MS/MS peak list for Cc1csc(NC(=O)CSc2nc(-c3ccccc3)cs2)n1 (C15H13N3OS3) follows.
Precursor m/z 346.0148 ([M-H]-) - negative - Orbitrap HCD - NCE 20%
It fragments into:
over 30%: [272.0321]
5 to 30%: [113.0176 [C4H5N2S-], 191.9945 [C9H6NS2-], 346.0151 [C15H12N3OS3-]]
up to 5%: [231.9893 [C11H6NOS2-]]
